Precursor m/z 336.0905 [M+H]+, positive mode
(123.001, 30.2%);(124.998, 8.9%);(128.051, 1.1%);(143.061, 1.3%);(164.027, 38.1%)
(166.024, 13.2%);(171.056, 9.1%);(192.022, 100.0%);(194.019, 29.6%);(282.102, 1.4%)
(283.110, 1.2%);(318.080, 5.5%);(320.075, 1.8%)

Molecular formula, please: C19H14ClN3O. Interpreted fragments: 318.080 C19H13ClN3+; 192.022 C10H7ClNO+; 171.056 C10H7N2O+; 164.027 C9H7ClN+. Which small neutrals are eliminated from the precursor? H2O (water) to 318.080. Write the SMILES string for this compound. Cn1c(C(=O)Nc2cccc3cccnc23)c(Cl)c2ccccc21. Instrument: Bruker timsTOF Pro 2. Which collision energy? 40 eV. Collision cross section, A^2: 174.8.
